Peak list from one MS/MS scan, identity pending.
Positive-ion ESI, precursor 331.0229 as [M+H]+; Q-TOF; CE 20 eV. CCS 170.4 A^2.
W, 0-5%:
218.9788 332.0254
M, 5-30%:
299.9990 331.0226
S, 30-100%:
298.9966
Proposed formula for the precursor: C12H12FN2O4S2+. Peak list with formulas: 298.9966 C11H8FN2O3S2+. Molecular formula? C12H11FN2O4S2. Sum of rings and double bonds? 8. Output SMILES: COC(=O)c1scc(C)c1S(=O)(=O)Nc1ccncc1F. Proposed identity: methyl 3-[(3-fluoropyridin-4-yl)sulfamoyl]-4-methylthiophene-2-carboxylate.
